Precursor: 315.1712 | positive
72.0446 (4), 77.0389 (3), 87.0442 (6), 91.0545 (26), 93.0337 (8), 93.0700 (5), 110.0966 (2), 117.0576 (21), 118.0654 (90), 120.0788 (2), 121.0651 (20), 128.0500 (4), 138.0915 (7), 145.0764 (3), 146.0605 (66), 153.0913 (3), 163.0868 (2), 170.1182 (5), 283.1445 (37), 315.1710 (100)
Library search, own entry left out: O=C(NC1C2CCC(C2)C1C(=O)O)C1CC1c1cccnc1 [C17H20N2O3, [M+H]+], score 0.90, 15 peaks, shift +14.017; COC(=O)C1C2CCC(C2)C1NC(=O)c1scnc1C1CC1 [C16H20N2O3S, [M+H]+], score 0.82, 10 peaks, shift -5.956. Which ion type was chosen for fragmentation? [M+H]+. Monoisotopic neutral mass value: 314.1630. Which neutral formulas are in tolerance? C13H25F3N2OS (-0.1 ppm), C11H28ClN4O2P (+0.3 ppm), C18H22N2O3 (+2.8 ppm); 35 CHNOPSFCl formulas within 10 ppm. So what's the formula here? C18H22N2O3. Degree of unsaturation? 9. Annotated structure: COC(=O)C1C2CCC(C2)C1NC(=O)C1CC1c1cccnc1. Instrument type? Bruker timsTOF Pro 2. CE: stepped 20/40/60 eV. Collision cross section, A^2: 183.5.
